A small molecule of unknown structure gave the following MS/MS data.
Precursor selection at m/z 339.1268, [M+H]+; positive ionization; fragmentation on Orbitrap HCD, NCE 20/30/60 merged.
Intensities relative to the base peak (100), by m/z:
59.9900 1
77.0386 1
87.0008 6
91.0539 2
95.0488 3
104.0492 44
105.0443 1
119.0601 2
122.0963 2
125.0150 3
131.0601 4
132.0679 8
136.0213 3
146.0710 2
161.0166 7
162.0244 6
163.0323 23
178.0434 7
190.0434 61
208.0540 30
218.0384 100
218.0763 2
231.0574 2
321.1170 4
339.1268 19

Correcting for [M+H]+, the parent compound comes out at 339.1268 - 1.0073 = 338.1195 Da.
Elemental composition C18H18N4OS (-1.8 ppm, RDBE 12), picked from 33 formulas within 5 ppm.
Fragment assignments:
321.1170 C18H17N4S+, loss of water (H2O)
218.0384 C10H8N3OS+, loss of C8H11N
190.0434 C9H8N3S+, loss of C9H11NO
178.0434 C8H8N3S+, loss of C10H11NO
161.0166 C8H5N2S+, loss of C10H14N2O
136.0213 C7H6NS+, loss of C11H13N3O
104.0492 C7H6N+, loss of C11H13N3OS
Fragment-to-structure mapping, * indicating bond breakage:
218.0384 *C(=O)CSc1ncnn1-c1ccccc1
190.0434 *CSc1ncnn1-c1ccccc1
178.0434 *Sc1ncnn1-c1ccccc1
104.0492 *Cc1cccc(N*)c1
Assigned: N-(3-ethylphenyl)-2-[(1-phenyl-1H-1,2,4-triazol-5-yl)sulfanyl]acetamide / C18H18N4OS / CCc1cccc(NC(=O)CSc2ncnn2-c2ccccc2)c1
